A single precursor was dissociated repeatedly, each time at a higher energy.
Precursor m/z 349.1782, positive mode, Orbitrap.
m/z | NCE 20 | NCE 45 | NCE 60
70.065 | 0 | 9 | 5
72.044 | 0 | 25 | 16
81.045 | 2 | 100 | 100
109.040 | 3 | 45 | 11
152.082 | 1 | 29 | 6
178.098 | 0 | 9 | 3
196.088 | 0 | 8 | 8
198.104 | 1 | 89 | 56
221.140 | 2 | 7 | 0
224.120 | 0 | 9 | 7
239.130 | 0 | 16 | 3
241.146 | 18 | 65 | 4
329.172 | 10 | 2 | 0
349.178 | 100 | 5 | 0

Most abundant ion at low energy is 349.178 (C16H22FN6O2+); at high energy it is 81.045 (C4H5N2+).
How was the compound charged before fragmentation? [M+H]+. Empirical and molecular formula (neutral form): C16H21FN6O2. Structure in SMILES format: CC(C)c1nc(N2CCN(C(=O)Cn3cccn3)CC2)[nH]c(=O)c1F. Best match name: 5-fluoro-6-(propan-2-yl)-2-{4-[2-(1H-pyrazol-1-yl)acetyl]piperazin-1-yl}-3,4-dihydropyrimidin-4-one.
